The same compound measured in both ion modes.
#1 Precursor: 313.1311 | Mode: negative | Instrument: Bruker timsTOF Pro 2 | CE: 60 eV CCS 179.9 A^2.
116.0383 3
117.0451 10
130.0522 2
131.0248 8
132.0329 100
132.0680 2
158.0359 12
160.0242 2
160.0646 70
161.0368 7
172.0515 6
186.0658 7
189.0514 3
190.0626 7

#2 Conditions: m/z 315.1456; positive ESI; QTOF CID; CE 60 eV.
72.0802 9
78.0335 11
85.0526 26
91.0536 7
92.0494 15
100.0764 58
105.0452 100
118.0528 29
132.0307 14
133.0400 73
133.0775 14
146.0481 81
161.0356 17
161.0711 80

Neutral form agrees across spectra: 314.1384 from 313.1311 as [M-H]-, 314.1383 from 315.1456 as [M+H]+.
Formula	C16H18N4O3
Fragments	from the [M+H]+ precursor, 161.0711 C9H9N2O+, 146.0481 C8H6N2O+, 133.0400 C7H5N2O+, 105.0452 C6H5N2+, 100.0764 C5H10NO+
Smiles	CCn1c(=O)[nH]c2ccc(C(=O)N3CC(=O)N(C)C4CC43)cc21
